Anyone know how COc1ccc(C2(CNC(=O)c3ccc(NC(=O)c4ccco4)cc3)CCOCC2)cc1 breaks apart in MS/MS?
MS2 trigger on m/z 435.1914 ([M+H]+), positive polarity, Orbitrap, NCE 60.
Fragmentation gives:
# +++, 30-100%
95.0125 [C5H3O2+],121.0281 [C7H5O2+]
# ++, 5-30%
214.0502 [C12H8NO3+]
# +, 0-5%
94.0284 [C5H4NO+],111.0438,121.0645 [C8H9O+],144.0569 [C10H8O+]
